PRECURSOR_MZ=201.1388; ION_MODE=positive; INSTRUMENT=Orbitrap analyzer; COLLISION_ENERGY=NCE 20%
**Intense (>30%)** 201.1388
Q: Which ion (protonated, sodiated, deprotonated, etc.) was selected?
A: [M+H]+
Q: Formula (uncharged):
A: C13H16N2
